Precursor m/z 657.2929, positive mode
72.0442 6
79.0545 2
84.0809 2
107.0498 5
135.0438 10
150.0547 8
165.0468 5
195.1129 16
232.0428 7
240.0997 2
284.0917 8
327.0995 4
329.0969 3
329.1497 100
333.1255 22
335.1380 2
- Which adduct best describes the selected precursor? [2M+H]+
- Identify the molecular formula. C18H20N2O4
- What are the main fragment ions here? 329.1497 C18H21N2O4+, 284.0917 C16H14NO4+, 195.1129 C10H15N2O2+, 150.0547 C8H8NO2+, 135.0438 C8H7O2+
- double_bond_equivalents: 10
- Structure, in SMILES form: COc1cc(C(=O)N(C)C)ccc1NC(=O)C1CC1c1ccco1
- Instrument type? Bruker timsTOF Pro 2
- CE: 20/40/60 eV combined
- CCS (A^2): 248.7
